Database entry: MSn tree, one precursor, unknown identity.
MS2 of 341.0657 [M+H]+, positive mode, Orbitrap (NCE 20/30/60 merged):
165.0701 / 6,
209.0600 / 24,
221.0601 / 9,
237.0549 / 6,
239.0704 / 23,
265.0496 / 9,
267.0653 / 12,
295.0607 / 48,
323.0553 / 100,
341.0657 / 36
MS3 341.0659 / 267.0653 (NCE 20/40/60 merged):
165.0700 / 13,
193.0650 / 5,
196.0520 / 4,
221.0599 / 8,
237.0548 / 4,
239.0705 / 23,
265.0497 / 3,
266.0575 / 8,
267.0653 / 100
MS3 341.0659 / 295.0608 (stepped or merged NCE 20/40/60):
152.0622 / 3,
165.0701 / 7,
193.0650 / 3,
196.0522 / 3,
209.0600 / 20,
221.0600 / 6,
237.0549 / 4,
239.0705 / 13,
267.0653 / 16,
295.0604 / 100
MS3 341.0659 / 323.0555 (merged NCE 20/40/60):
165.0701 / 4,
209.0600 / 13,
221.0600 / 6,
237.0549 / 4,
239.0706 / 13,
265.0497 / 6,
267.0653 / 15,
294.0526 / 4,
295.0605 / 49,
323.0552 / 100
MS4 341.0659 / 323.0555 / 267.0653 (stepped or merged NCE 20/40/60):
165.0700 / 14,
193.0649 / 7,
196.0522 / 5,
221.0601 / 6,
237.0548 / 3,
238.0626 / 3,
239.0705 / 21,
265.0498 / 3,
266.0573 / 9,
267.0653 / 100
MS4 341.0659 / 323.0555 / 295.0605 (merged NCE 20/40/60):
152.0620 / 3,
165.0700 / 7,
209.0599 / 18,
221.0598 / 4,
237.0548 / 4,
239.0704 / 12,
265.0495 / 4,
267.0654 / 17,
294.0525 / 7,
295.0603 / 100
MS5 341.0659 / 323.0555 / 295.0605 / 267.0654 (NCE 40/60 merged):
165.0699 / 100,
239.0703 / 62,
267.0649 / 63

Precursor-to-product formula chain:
C18H13O7+, minus C2H2O3 gives C16H11O4+
C18H13O7+, minus CH2O2 gives C17H11O5+
C18H13O7+, minus H2O gives C18H11O6+, minus C2O2 gives C16H11O4+
C18H13O7+, minus H2O gives C18H11O6+, minus CO gives C17H11O5+, minus CO gives C16H11O4+
Question: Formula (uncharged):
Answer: C18H12O7
Question: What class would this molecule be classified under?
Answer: Organoheterocyclic compounds > Benzopyrans > 1-benzopyrans
Question: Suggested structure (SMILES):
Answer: COc1c2c(cc3oc4cccc(O)c4c(=O)c13)OC1OC=CC21O
Question: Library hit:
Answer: Austocystin I
